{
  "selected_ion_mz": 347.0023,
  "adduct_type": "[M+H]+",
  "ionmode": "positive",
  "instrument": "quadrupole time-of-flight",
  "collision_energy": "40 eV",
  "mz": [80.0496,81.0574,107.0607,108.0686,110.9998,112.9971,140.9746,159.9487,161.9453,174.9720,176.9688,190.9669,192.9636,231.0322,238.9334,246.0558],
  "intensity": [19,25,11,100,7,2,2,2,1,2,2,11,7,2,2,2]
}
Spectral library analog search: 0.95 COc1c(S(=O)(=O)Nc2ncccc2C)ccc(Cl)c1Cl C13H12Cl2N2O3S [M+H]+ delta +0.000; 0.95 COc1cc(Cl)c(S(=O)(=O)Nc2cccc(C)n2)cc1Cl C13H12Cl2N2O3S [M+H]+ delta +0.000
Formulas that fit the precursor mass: C13H12Cl2N2O3S (+1.3 ppm), C14H5Cl2FN6 (+3.9 ppm), C11H7F5O5S (+4.6 ppm), C17H8F2O2S2 (+4.8 ppm), C13H12Cl2F4S (-6.5 ppm); 142 CHNOPSFCl formulas within 10 ppm
What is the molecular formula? C13H12Cl2N2O3S
Elucidated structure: COc1c(S(=O)(=O)Nc2cccc(C)n2)ccc(Cl)c1Cl
